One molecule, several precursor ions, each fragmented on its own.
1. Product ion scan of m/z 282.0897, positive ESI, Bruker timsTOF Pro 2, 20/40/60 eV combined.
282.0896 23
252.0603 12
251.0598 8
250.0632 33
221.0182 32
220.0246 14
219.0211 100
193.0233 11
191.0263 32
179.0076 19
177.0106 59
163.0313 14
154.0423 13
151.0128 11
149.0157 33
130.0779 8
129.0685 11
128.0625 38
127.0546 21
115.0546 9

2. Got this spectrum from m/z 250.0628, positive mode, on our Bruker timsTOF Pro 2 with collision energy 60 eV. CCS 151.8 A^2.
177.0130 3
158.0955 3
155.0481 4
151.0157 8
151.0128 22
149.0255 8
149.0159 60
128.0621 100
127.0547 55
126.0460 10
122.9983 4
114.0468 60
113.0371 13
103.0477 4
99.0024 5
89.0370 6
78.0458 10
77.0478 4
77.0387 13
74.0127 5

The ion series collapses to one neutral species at 281.0824 from 282.0897 as [M+H]+; 281.0817 from 250.0628 as [M+H-CH3OH]+.
Formula: C14H16ClNO3
Fragments: from the [M+H-CH3OH]+ precursor, 149.0159 C9H6Cl+, 128.0621 C10H8+, 127.0547 C10H7+, 114.0468 C9H6+, 113.0371 C9H5+
Smiles: COC(=O)C1CCC(=O)N(C)C1c1cccc(Cl)c1
Name: methyl 2-(3-chlorophenyl)-1-methyl-6-oxopiperidine-3-carboxylate
